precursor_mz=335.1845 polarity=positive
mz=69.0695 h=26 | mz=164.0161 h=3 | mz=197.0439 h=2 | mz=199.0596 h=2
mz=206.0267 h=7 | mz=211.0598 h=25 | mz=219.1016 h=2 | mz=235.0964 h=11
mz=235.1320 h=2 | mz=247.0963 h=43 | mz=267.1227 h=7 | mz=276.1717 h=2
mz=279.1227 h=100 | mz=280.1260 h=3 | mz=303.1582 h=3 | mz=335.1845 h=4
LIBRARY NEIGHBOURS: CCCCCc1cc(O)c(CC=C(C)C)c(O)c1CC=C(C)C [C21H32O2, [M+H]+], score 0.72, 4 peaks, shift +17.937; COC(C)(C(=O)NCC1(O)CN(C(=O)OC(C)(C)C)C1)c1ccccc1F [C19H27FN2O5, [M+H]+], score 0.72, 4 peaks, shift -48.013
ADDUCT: [M+H]+
NEUTRAL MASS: 334.1780
FORMULA: C19H26O5
FRAGMENTS: 279.1227 C15H19O5+, 247.0963 C14H15O4+, 69.0695 C5H9+
SMILES: CC1(C)CCc2c(c(OC)c3c(c2C(=O)OC)CCC(C)(C)O3)O1
INSTRUMENT: Orbitrap ID-X
COLLISION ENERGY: 30% (normalized)
